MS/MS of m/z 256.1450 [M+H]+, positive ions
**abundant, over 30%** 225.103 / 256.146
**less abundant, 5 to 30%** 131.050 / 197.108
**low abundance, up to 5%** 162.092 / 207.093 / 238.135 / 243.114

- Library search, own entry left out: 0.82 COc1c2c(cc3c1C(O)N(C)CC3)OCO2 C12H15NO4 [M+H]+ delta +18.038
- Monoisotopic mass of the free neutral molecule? 255.1372
- Formula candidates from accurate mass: C15H17N3O (+2.2 ppm), C7H21N5O3S (+4.8 ppm), C10H17F4N3 (+7.3 ppm), C10H23FNO3P (-8.8 ppm), C11H23ClFNO2 (-9.5 ppm); 11 CHNOPSFCl formulas within 10 ppm
- Which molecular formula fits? C15H17N3O
- Mass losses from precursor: CH5N (methylamine) to 225.103
- Structure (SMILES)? CNC(=O)c1cccc(CCNc2ccccn2)c1
- Proper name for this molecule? N-methyl-3-{2-[(pyridin-2-yl)amino]ethyl}benzamide
- Which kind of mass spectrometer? Bruker timsTOF Pro 2
- CE: 20 eV
- CCS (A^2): 153.8
